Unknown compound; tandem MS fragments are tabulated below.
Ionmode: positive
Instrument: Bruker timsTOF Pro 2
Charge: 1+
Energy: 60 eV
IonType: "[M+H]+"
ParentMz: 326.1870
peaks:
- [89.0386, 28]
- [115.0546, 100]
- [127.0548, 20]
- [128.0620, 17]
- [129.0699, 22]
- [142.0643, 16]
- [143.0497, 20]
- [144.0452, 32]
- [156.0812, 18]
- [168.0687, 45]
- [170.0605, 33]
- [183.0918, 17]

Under [M+H]+, neutral M equals 326.1870 - 1.0073 = 325.1797 Da.
Considering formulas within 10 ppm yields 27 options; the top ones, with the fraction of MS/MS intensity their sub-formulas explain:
C12H23N9S 0.0 ppm, 74%
C19H23N3O2 +2.1 ppm, 100%
C12H20FN9O +6.9 ppm, 87%
C14H21F2N7 -9.0 ppm, 87%
Note: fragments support C19H23N3O2 best. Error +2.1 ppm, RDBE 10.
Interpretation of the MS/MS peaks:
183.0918 C12H11N2+, loss of C7H13NO2
168.0687 C11H8N2+, loss of C8H16NO2
89.0386 C7H5+, loss of C12H19N3O2
Thus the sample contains (1s,3s)-N-{[3-(1-benzofuran-2-yl)-1-methyl-1H-pyrazol-4-yl]methyl}-3-methoxy-N-methylcyclobutan-1-amine (C19H23N3O2), drawn as COC1CC(N(C)Cc2cn(C)nc2-c2cc3ccccc3o2)C1.
